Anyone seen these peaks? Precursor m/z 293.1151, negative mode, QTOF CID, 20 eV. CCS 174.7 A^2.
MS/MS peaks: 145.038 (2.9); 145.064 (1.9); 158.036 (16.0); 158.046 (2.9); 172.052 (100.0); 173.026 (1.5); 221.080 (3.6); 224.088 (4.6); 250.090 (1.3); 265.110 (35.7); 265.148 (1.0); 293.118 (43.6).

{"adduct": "[M-H]-", "formula": "C15H14N6O", "precursor_ion": "C15H13N6O-", "rdbe": "12", "smiles": "Cc1cccc(C(=O)Nc2cccc(-n3nnnc3C)c2)n1"}
